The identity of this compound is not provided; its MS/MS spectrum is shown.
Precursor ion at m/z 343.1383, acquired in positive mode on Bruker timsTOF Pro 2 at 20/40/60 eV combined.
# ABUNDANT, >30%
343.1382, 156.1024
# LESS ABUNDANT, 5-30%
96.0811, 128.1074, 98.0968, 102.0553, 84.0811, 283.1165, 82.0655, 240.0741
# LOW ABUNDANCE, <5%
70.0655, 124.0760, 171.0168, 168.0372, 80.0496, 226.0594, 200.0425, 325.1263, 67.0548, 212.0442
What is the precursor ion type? [M+H]+. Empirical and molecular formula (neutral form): C15H17F3N4O2. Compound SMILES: COCC(=O)N1CCC(Nc2nc(C(F)(F)F)ccc2C#N)CC1.
